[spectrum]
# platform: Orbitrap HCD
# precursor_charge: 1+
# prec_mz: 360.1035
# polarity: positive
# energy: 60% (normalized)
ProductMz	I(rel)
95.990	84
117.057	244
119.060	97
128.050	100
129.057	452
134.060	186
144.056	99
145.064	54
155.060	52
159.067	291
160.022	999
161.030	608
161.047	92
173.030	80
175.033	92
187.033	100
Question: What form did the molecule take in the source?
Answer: [M+H]+
Question: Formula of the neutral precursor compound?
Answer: C18H13N7S
Question: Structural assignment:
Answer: n1cc(-c2ccc3nnc(Sc4ccc5ncccc5c4)n3n2)cn1C
